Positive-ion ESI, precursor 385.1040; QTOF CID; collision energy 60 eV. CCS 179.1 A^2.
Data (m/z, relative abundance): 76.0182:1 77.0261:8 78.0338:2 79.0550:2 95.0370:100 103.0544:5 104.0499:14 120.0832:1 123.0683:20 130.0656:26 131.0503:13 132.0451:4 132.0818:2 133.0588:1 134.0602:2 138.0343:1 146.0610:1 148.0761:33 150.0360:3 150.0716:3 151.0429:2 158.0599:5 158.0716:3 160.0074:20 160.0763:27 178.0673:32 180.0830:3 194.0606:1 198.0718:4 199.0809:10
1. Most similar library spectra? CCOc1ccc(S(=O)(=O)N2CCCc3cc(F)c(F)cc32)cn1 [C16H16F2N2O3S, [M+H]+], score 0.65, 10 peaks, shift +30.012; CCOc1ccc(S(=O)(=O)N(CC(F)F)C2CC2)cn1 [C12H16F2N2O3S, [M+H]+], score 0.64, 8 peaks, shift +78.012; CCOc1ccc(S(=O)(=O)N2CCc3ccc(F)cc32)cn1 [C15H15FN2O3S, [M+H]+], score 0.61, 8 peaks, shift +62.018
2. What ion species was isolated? [M+H]+
3. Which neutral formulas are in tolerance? C17H18F2N2O4S (+3.1 ppm), C17H19ClF2N4S (-5.2 ppm), C20H17FN2O3S (+6.1 ppm), C10H21ClF3N4O4P (+6.8 ppm); 173 CHNOPSFCl formulas within 10 ppm
4. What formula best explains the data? C17H18F2N2O4S
5. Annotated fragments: 148.0761 C9H10NO+, 130.0656 C9H8N+, 123.0683 C7H9NO+, 104.0499 C7H6N+, 95.0370 C5H5NO+
6. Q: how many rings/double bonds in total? 9
7. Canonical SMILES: CCOc1ccc(S(=O)(=O)N2CCCc3cccc(OC(F)F)c32)cn1
8. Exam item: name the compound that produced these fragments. 8-(difluoromethoxy)-1-[(6-ethoxypyridin-3-yl)sulfonyl]-1,2,3,4-tetrahydroquinoline
